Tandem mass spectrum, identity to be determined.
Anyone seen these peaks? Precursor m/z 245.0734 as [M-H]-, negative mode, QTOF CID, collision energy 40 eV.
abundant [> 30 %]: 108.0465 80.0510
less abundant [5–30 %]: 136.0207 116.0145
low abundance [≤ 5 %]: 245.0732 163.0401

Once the [M-H]- adduct is accounted for, M = 245.0734 + 1.0073 = 246.0807 Da.
formula_candidates=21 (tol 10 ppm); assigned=C13H11FN2O2; error=+0.9 ppm; rdbe=9
Assigned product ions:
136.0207 C7H3FNO-, loss of C6H7NO
116.0145 C7H2NO-, loss of C6H8FNO
80.0510 C5H6N-, loss of C8H4FNO2
Cleavage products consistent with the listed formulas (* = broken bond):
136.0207 *C(=O)Nc1ccc(F)cc1
116.0145 *C(=O)Nc1ccc(*)cc1
Result: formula C13H11FN2O2, SMILES Cn1ccc(C(=O)Nc2ccc(F)cc2)cc1=O
